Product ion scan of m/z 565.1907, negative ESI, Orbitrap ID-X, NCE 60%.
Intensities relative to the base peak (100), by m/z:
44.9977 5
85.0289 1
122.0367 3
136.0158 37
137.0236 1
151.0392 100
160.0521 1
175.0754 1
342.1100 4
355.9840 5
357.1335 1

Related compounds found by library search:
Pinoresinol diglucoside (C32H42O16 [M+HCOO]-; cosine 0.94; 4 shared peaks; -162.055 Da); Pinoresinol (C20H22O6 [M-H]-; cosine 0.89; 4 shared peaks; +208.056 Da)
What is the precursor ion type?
[M+HCOO]-
Neutral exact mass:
520.1945
Formulas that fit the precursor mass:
C20H28ClF3N8O3 (0.0 ppm), C20H36ClF2N2O7P (+1.6 ppm), C18H27F3N10O3S (-3.0 ppm), C26H32O11 (-3.8 ppm); 211 CHNOPSFCl formulas within 5 ppm
Neutral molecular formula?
C26H32O11
Tentative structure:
COc1cc(C2OCC3C(c4ccc(OC5OC(CO)C(O)C(O)C5O)c(OC)c4)OCC23)ccc1O
Compound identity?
Epipinoresinol-4'-O-|A-D-glucoside
Which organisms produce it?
Cistanche tubulosa, Cistanche phelypaea, among others
